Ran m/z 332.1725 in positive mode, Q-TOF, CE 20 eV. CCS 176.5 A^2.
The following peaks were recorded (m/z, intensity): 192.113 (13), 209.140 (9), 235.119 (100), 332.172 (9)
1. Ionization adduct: [M+H]+
2. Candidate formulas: C13H22FN5O4 (-1.1 ppm), C16H21N5O3 (+2.4 ppm), C9H26N5O6P (+9.5 ppm); 36 CHNOPSFCl formulas within 10 ppm
3. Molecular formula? C16H21N5O3
4. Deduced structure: C(NC(=O)NC1CCCN(c2nccn(C)c2=O)C1)c1ccoc1
